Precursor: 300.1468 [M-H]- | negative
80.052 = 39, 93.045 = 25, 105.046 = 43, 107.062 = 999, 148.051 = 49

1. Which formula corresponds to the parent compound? C15H19N5O2
2. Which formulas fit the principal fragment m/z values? 148.051 C7H6N3O-; 107.062 C6H7N2-; 105.046 C6H5N2-; 80.052 C5H6N-
3. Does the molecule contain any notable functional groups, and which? amide; pyridine; pyrazole
4. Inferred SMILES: CCc1[nH]ncc1C(=O)N(C)CC(=O)Nc1cc(C)ccn1
5. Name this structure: 2-[1-(5-ethyl-1H-pyrazol-4-yl)-N-methylformamido]-N-(4-methylpyridin-2-yl)acetamide
6. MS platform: Bruker timsTOF Pro 2
7. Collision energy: 60 eV
8. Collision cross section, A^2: 179.1
